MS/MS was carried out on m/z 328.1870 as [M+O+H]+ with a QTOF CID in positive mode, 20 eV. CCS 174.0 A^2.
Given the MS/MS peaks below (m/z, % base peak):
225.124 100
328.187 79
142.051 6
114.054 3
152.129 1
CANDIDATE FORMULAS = C15H25N3O4 (+1.0 ppm), C14H30ClNO4 (-4.9 ppm), C15H25F4NO (-7.8 ppm), C11H21N9O2 (+9.6 ppm); 20 CHNOPSFCl formulas within 10 ppm
FORMULA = C15H25N3O4
FRAGMENTS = 225.124 C11H17N2O3+, 142.051 C6H8NO3+
RDBE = 5
GROUPS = amide; lactam; alcohol; tertiary amine; morpholine; pyrrolidine
SMILES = O=C(CN1CCOCC1=O)NC1CCCC1N1CCC(O)C1
